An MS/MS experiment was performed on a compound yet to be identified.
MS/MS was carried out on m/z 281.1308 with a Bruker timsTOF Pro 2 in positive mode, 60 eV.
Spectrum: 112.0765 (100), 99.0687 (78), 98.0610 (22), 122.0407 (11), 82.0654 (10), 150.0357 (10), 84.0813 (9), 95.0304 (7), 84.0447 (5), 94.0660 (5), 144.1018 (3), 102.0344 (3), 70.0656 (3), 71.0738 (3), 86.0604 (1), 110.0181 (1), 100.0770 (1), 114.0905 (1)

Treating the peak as [M+H]+ leaves a neutral of 281.1308 - 1.0073 = 280.1235 Da.
25 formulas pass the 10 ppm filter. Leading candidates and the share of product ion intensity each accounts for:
C14H20N2O2S -3.7 ppm, 94%
C14H17FN2O3 +4.3 ppm, 100%
C12H14F2N6 -4.6 ppm, 94%
C7H14F2N8O2 +9.8 ppm, 95%
Fragment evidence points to C14H17FN2O3; deviation +4.3 ppm, 7 rings plus double bonds.
Here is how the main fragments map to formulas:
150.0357 C8H5FNO+, loss of C6H13NO2
122.0407 C7H5FN+, loss of C7H13NO3
112.0765 C6H10NO+, loss of C8H8FNO2
99.0687 C5H9NO+, loss of C9H9FNO2
98.0610 C5H8NO+, loss of C9H10FNO2
84.0813 C5H10N+, loss of C9H8FNO3
82.0654 C5H8N+, loss of C9H10FNO3
Q: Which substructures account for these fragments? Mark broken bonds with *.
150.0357 *Cc1nc2ccc(F)cc2o1
112.0765 *CC1CN(C*)CCO1
The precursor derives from 6-fluoro-2-{[2-(methoxymethyl)morpholin-4-yl]methyl}-1,3-benzoxazole (C14H17FN2O3), SMILES COCC1CN(Cc2nc3ccc(F)cc3o2)CCO1.
